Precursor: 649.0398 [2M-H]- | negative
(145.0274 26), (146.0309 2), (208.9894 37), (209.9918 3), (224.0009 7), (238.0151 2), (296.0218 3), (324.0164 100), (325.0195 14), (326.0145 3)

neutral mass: 325.0232
formula: C11H10F3NO5S
groups: carboxylic acid, alcohol, sulfonamide, benzene ring, trifluoromethyl
smiles: O=C(O)C1(O)CN(S(=O)(=O)c2ccccc2C(F)(F)F)C1
instrument: Bruker timsTOF Pro 2
collision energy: stepped 20/40/60 eV
ccs: 223.2
